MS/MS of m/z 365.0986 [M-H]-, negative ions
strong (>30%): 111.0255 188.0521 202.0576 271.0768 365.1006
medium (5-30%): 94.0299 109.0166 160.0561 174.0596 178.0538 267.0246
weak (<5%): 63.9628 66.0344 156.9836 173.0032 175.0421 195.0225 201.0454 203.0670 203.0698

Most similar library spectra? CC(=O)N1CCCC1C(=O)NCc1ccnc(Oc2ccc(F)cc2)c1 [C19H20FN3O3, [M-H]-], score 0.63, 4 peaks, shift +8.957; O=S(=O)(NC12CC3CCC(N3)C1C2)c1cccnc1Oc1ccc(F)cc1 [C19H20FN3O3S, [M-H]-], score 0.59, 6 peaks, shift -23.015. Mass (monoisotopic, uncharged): 366.1050. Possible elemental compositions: C17H25ClF2S2 (+1.2 ppm), C17H19FN2O4S (+2.5 ppm), C22H19ClO3 (+9.8 ppm); 132 CHNOPSFCl formulas within 10 ppm. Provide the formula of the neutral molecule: C17H19FN2O4S. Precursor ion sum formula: C17H18FN2O4S-. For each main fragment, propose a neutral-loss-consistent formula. 188.0521 C11H7FNO-, 160.0561 C10H7FN-, 111.0255 C6H4FO-. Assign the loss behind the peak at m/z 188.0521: C6H11NO3S. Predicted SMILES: CC1(NS(=O)(=O)c2cccnc2Oc2ccc(F)cc2)CCOCC1. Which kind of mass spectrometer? Bruker timsTOF Pro 2. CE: 40 eV. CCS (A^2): 180.3.
